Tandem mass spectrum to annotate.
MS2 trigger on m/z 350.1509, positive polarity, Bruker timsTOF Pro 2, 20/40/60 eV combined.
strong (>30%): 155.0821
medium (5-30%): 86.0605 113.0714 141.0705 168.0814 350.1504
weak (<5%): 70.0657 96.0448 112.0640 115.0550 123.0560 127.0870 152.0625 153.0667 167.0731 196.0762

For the [M+H]+ case the neutral comes to 350.1509 - 1.0073 = 349.1436 Da.
Of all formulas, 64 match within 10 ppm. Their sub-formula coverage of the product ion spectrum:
C17H20FN3O4 -0.5 ppm, 100%
C13H19N9OS +0.8 ppm, 100%
C20H19N3O3 +2.8 ppm, 100%
C10H17F2N9O3 +4.0 ppm, 100%
C15H20ClN7O +5.3 ppm, 100%
Candidate C20H19N3O3 preferred (+2.8 ppm, RDBE 13); candidates such as C17H20FN3O4 achieve the same coverage only with more heteroatom kinds.
Main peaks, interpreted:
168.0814 C12H10N+, loss of C8H10N2O3
155.0821 C7H11N2O2+, loss of C13H9NO
153.0667 C7H9N2O2+, loss of C13H11NO
127.0870 C6H11N2O+, loss of C14H9NO2
123.0560 C6H7N2O+, loss of C14H13NO2
113.0714 C5H9N2O+, loss of C15H11NO2
Substructure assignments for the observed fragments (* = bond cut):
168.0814 *Nc1ccc(-c2ccccc2)cc1
155.0821 *C(=O)N(C)c1c(C)noc1C
153.0667 *C(=O)N(C)c1c(C)noc1C
127.0870 *N(C)c1c(C)noc1C
Best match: N'-{[1,1'-biphenyl]-4-yl}-N-(3,5-dimethyl-1,2-oxazol-4-yl)-N-methylethanediamide (C20H19N3O3), SMILES c1ccc(-c2ccc(NC(=O)C(=O)N(C)c3c(C)noc3C)cc2)cc1
